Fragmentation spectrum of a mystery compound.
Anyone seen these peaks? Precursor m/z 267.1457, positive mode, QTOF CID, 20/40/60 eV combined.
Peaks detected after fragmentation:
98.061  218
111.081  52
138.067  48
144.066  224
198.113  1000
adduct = [M+H]+
formula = C12H18N4O3
smiles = O=C(O)CN(C(=O)CCCn1cncn1)C1CCC1
